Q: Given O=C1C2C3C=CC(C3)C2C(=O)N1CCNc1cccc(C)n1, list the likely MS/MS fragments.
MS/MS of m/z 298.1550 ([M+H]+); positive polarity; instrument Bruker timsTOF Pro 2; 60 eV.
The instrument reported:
65.039 11.9 / 68.050 17.7 / 69.034 13.4 /
78.034 29.4 / 80.013 46.5 / 92.050 95.3 /
94.065 14.5 / 96.045 42.7 / 98.024 11.5 /
109.077 15.4 / 121.076 16.6 / 124.039 100.0 /
135.092 92.4 / 186.103 34.6 / 214.098 44.0 /
232.108 13.3
CCS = 167.7
